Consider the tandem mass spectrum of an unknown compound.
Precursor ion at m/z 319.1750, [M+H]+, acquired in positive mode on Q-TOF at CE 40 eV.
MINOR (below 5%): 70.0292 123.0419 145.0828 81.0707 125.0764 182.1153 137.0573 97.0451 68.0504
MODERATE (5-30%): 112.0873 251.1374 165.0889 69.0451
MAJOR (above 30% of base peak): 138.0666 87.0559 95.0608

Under [M+H]+, neutral M equals 319.1750 - 1.0073 = 318.1677 Da.
Exam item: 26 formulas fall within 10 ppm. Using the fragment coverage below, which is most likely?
C9H19FN10O2 +0.2 ppm, 100%
C10H23N8O2P -1.4 ppm, 99%
C14H21F3N4O +3.1 ppm, 100%
C12H18N10O +3.8 ppm, 98%
C16H22N4O3 -4.6 ppm, 98%
Both C14H21F3N4O and C9H19FN10O2 annotate the same product ions, yet the formula is C14H21F3N4O (+3.1 ppm, RDBE 5).
Explaining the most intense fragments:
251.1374 C11H18F3N2O+, loss of C3H4N2
165.0889 C8H12F3+, loss of C6H10N4O
138.0666 C6H8N3O+, loss of C8H14F3N
112.0873 C5H10N3+, loss of C9H12F3NO
95.0608 C5H7N2+, loss of C9H15F3N2O
87.0559 C3H7N2O+, loss of C11H15F3N2
69.0451 C3H5N2+, loss of C11H17F3N2O
Annotated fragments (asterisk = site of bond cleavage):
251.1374 *CCNC(=O)NC1CCCCC1CC(F)(F)F
165.0889 *C1CCCCC1CC(F)(F)F
138.0666 *C(=O)NCCn1cccn1
112.0873 *NCCn1cccn1
Best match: O=C(NCCn1cccn1)NC1CCCCC1CC(F)(F)F [C14H21F3N4O]
